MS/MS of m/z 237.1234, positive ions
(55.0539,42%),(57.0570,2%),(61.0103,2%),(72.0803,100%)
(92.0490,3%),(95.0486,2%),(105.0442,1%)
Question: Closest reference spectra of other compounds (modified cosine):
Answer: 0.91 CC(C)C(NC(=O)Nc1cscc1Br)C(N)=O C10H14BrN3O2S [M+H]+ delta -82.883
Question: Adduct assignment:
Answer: [M+H]+
Question: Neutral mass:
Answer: 236.1161
Question: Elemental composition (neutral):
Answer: C12H16N2O3
Question: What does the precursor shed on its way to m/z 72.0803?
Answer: C8H7NO3
Question: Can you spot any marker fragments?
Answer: 72.0803 = valine immonium
Question: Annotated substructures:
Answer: carboxylic acid; urea; benzene ring
Question: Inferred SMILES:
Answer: CC(C)C(NC(=O)Nc1ccccc1)C(=O)O
Question: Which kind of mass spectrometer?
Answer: Orbitrap ID-X
Question: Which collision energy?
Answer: NCE 60
